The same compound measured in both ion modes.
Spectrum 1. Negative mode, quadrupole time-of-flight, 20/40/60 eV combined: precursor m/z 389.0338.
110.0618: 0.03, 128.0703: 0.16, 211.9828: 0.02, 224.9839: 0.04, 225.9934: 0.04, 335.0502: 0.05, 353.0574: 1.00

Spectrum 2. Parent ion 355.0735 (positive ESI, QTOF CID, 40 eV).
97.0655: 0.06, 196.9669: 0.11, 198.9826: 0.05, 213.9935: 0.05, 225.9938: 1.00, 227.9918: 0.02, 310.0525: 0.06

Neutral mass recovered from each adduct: 354.0644 from 389.0338 as [M+Cl]-, 354.0662 from 355.0735 as [M+H]+.
FORMULA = C15H16Cl2N4O2
FRAGMENTS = from the [M+Cl]- precursor, 353.0574 C15H15Cl2N4O2-; 335.0502 C15H13Cl2N4O-; 225.9934 C9H6Cl2N3-; 128.0703 C6H10NO2-; 110.0618 C6H8NO-
SMILES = c12cc(Cl)c(Cl)cc1nc(NCC1(C(N)=O)CCOCC1)cn2
